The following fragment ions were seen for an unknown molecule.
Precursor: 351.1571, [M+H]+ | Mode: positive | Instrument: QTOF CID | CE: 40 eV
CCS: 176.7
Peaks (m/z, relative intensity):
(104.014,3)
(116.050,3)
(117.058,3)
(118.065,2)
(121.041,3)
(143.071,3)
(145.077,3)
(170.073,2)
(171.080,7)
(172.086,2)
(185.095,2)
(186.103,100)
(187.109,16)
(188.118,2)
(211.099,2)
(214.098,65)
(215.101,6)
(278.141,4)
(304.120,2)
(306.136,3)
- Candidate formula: C18H18N6O2
- Inferred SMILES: Cc1nn(C)c2nc(C3CC3)cc(C(=O)Nc3cccc(C(N)=O)n3)c12
